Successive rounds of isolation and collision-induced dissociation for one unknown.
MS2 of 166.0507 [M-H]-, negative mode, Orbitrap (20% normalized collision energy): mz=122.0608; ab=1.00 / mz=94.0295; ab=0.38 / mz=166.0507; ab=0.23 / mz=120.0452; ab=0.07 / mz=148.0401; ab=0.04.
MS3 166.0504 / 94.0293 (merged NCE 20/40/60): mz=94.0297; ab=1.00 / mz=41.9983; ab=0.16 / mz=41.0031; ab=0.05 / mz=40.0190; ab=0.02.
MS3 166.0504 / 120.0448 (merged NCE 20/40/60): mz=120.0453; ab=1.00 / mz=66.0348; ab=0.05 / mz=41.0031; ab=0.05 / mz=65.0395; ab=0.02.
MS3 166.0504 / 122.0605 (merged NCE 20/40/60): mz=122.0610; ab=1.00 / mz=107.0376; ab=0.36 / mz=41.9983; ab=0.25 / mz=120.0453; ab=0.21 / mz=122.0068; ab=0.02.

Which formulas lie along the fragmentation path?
C8H8NO3-, minus C3H4O2 gives C5H4NO-
C8H8NO3-, minus CH2O2 gives C7H6NO-
C8H8NO3-, minus CO2 gives C7H8NO-
1. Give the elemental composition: C8H9NO3
2. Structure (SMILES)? O=C(O)CCc1ccc(=O)[nH]c1
